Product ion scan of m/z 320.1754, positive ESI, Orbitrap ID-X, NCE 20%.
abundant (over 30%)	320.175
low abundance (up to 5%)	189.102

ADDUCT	[M+H]+
FORMULA	C20H21N3O
SMILES	Cc1[nH]c2ccccc2c1Cc1nc2ccccc2n1CC(C)O
